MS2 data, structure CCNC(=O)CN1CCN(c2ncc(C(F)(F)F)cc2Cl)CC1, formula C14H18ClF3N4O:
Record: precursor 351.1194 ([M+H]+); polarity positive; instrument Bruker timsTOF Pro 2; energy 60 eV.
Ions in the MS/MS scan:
82.066(24) 98.084(22) 179.983(100) 187.048(22) 196.014(31) 197.009(27) 206.993(16) 221.009(46) 223.025(88) 234.017(17) 248.021(15) 249.040(69)
CCS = 182.0
